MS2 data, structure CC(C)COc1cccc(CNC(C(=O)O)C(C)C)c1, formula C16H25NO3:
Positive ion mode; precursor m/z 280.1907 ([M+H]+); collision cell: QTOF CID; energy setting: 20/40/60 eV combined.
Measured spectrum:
large, > 30 %: m/z 77.039 [C6H5+]	107.050 [C7H7O+]	163.112 [C11H15O+]
medium, 5–30 %: m/z 79.055 [C6H7+]	91.054 [C7H7+]	93.070 [C7H9+]	280.191 [C16H26NO3+]
small, ≤ 5 %: m/z 105.071 [C8H9+]	107.086 [C8H11+]	145.102 [C11H13+]
